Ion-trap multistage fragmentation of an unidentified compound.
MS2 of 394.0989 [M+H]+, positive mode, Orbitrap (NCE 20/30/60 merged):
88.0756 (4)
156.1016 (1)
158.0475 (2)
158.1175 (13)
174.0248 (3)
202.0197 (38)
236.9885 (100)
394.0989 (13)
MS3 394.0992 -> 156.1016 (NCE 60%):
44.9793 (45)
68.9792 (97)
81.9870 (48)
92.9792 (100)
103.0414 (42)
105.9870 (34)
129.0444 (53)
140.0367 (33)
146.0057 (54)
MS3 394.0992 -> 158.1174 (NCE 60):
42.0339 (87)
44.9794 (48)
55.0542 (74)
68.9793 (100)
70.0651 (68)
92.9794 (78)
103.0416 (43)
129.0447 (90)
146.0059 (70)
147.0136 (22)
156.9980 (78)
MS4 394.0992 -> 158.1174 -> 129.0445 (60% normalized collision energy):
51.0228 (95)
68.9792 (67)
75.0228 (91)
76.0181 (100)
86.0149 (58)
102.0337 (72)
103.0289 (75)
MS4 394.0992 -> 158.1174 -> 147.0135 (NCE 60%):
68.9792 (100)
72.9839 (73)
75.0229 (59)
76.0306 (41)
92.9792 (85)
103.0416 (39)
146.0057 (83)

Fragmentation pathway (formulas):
C18H21ClN3O3S+ -(C10H7ClN2OS)-> C8H14NO2+
C18H21ClN3O3S+ -(C10H5ClN2OS)-> C8H16NO2+
{"formula": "C18H20ClN3O3S", "smiles": "CC1CN(C(=O)Nc2cccnc2-c2ccc(Cl)s2)CC2(CCOC2)O1"}
